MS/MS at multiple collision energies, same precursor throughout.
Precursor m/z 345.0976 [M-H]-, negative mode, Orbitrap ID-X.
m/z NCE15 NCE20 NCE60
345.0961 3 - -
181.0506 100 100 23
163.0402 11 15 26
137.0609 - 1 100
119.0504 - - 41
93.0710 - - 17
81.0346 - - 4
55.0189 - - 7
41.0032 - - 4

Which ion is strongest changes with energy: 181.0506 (C9H9O4-) at the low end, 137.0609 (C8H9O2-) at the high end.
Fragment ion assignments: 181.0506 C9H9O4-; 163.0402 C9H7O3-; 137.0609 C8H9O2-; 119.0504 C8H7O-; 93.0710 C7H9-
Candidate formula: C18H18O7
Identify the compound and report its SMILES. Cc1cc(C(=O)Oc2c(C)cc(C(=O)O)c(O)c2C)c(O)c(C)c1O
